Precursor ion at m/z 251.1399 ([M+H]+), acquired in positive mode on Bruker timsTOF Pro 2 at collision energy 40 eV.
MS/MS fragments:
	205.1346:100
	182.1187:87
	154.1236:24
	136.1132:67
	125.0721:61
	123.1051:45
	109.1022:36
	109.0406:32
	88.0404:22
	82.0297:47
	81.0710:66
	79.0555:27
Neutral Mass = 250.1317
Neutral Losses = CH2O2 (formic acid (or H2O + CO)) to 205.1346
Formula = C13H18N2O3
Rdbe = 6
Smiles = O=C(O)C1CC2CCCCC2N1Cc1ccon1
